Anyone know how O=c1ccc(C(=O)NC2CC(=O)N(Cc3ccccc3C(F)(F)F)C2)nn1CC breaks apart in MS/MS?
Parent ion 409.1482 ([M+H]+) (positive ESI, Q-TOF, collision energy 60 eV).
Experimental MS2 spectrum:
159.042 (100, C8H6F3+), 194.078 (62), 136.056 (51), 87.025 (33), 109.045 (30, C7H6F+), 154.047 (13), 174.072 (13), 116.050 (11), 154.066 (9), 222.074 (8), 182.061 (8), 134.041 (8), 155.073 (5), 202.067 (5, C12H9FNO+), 95.013 (5), 151.051 (3), 119.030 (3), 127.055 (3), 141.052 (3), 147.061 (2)
